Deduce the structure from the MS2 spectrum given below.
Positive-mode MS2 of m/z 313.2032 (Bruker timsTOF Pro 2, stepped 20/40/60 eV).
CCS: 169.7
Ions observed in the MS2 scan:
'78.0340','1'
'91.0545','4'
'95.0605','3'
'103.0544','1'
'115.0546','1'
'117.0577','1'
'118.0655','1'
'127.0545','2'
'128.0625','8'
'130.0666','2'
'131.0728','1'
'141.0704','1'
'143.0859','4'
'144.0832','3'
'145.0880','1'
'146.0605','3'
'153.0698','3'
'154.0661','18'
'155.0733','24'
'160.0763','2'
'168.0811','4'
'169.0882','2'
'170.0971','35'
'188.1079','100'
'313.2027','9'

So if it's [M+H]+, the molecule itself is 313.2032 - 1.0073 = 312.1959 Da.
How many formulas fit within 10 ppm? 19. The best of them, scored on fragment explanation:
C10H26ClFN8 +2.0 ppm, 47%
C18H24N4O +2.9 ppm, 97%
C8H22F2N10O +4.2 ppm, 71%
Note: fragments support C18H24N4O best. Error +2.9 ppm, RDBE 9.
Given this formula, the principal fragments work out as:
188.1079 C12H14NO+, loss of C6H11N3
170.0971 C12H12N+, loss of C6H13N3O
155.0733 C11H9N+, loss of C7H16N3O
154.0661 C11H8N+, loss of C7H17N3O
143.0859 C11H11+, loss of C7H14N4O
128.0625 C10H8+, loss of C8H17N4O
91.0545 C7H7+, loss of C11H18N4O
These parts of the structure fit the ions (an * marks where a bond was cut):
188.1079 *C(=O)c1cc(C)ccc1N1CCCC1
91.0545 *c1ccc(C)cc1*
This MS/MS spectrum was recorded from Cc1ccc(N2CCCC2)c(C(=O)N(C)Cc2nccn2C)c1, which has the formula C18H24N4O.
